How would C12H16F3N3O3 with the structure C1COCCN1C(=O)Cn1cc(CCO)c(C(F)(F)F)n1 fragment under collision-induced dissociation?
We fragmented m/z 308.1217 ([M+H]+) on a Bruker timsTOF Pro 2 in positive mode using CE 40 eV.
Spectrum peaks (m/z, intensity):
86.0606	194
88.0758	30
100.0761	999
114.0553	142
128.0309	33
128.0712	141
135.0554	27
153.0463	51
155.0420	55
157.0576	58
163.0485	76
175.0484	335
177.0641	260
193.0592	375
248.1035	81
290.1119	83
CCS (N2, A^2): 166.0
